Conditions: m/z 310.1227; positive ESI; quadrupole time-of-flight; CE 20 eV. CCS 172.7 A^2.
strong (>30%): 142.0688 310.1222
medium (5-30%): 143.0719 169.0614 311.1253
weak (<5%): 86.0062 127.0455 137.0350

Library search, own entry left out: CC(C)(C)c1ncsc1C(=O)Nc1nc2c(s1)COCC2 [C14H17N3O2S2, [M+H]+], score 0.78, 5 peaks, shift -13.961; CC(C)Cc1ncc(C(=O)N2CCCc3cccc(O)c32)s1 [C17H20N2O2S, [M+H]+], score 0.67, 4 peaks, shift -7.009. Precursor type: [M+H]+. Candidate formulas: C14H16F5NO (+0.7 ppm), C14H19N3O3S (+2.3 ppm), C17H15F4N (+4.4 ppm), C16H20ClNO3 (+7.3 ppm), C14H16FN3O4 (+9.5 ppm); 36 CHNOPSFCl formulas within 10 ppm. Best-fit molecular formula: C14H19N3O3S. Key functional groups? ester, methoxy, urea, thiazole. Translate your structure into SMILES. COC(=O)C1=C(C)NC(=O)NC1c1cnc(C(C)(C)C)s1. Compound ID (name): methyl 4-(2-tert-butyl-1,3-thiazol-5-yl)-6-methyl-2-oxo-1,2,3,4-tetrahydropyrimidine-5-carboxylate.
